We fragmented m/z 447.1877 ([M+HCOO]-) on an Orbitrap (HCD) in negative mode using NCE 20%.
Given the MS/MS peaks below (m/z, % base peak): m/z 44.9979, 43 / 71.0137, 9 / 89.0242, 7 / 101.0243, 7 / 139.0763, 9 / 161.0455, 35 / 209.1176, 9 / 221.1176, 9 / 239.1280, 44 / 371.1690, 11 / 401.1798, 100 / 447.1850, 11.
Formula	C19H30O9
Groups	ketone; alcohol; glycoside
Name	Spionoside B
Smiles	CC(C=CC1(O)C2(C)COC1(C)CC(=O)C2)OC1OC(CO)C(O)C(O)C1O
